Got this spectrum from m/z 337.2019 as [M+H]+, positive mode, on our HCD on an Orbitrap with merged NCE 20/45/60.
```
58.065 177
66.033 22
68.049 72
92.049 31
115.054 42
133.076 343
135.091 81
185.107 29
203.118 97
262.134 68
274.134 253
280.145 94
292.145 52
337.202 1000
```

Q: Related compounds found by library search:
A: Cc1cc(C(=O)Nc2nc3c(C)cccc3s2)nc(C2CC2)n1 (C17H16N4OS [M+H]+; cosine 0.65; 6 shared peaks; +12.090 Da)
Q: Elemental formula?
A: C20H24N4O
Q: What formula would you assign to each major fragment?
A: 280.145 C17H18N3O+; 274.134 C18H16N3+; 262.134 C17H16N3+; 203.118 C12H15N2O+; 135.091 C8H11N2+; 133.076 C8H9N2+; 68.049 C4H6N+; 58.065 C3H8N+
Q: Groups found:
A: amide; tertiary amine; benzene ring; pyrimidine
Q: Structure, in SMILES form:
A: CCN1CCc2c(cccc2NC(=O)c2cc(C)nc(C3CC3)n2)C1
